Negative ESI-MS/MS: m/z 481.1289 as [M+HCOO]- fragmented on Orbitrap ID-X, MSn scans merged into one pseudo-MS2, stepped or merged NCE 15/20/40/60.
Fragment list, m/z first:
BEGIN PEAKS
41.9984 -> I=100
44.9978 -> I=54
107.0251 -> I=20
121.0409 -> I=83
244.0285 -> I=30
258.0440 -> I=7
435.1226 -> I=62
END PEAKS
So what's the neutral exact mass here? 436.1302. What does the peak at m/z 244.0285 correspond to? C12H7ClN3O-. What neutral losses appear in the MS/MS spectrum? CH2O2 (formic acid from the adduct) to 435.1226. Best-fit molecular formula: C23H21ClN4O3. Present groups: amide; methoxy; benzene ring; aryl chloride. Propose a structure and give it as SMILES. COc1ccc(C(C)NC(=O)Cn2cccc2-c2nc(-c3cccc(Cl)c3)no2)cc1.
